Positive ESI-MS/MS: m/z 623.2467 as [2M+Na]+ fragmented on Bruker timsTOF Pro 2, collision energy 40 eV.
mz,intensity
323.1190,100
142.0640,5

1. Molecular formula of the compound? C14H18F2N2O3
2. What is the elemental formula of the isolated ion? C28H36F4N4NaO6+
3. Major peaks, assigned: 142.0640 C5H10FNNaO+
4. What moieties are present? alcohol; urea; benzene ring; pyrrolidine; aryl fluoride
5. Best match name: 4-fluoro-N-[2-(3-fluorophenoxy)ethyl]-2-(hydroxymethyl)pyrrolidine-1-carboxamide
6. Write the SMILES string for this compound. O=C(NCCOc1cccc(F)c1)N1CC(F)CC1CO
